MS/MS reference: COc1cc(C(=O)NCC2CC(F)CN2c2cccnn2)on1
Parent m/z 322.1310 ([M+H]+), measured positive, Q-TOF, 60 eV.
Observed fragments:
160.088	100
120.057	30
132.059	22
180.094	21	C9H11FN3+
126.020	19	C5H4NO3+
80.050	14
133.072	10
108.056	9
134.072	9
119.061	9	C7H7N2+
146.072	8	C8H8N3+
93.048	7
81.046	7
158.072	6
98.024	6
82.066	5	C5H8N+
